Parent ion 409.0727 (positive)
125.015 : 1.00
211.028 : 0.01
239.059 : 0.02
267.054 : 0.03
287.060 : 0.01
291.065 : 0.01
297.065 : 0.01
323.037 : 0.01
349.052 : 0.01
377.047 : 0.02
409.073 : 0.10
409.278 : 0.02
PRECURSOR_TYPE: [M+H]+. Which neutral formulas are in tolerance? C17H17ClN4O4S (-1.2 ppm), C11H20F3N4O3PS2 (-3.0 ppm), C21H8F4N4O (+4.9 ppm); 129 CHNOPSFCl formulas within 5 ppm. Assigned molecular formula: C17H17ClN4O4S. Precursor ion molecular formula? C17H18ClN4O4S+. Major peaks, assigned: 125.015 C7H6Cl+. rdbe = 11. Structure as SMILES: COC(=O)C(C)Sc1nc2c(c(=O)[nH]c(=O)n2C)n1Cc1ccccc1Cl. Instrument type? Orbitrap ID-X. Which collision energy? NCE 30.
